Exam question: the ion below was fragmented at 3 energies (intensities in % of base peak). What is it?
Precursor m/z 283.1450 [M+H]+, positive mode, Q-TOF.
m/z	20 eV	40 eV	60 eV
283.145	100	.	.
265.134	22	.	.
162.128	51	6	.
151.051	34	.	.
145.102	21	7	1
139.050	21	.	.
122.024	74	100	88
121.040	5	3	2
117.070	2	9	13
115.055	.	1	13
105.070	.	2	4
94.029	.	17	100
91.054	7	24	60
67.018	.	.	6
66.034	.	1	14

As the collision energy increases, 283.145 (C17H19N2O2+) gives way to 94.029 (C5H4NO+) as the dominant ion.
{"fragments": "265.134 C17H17N2O+; 162.128 C11H16N+; 151.051 C7H7N2O2+; 145.102 C11H13+; 139.050 C6H7N2O2+; 122.024 C6H4NO2+; 117.070 C9H9+; 115.055 C9H7+", "formula": "C17H18N2O2", "smiles": "O=C(c1cccnc1O)N1CCCC1Cc1ccccc1", "name": "3-(2-benzylpyrrolidine-1-carbonyl)pyridin-2-ol"}
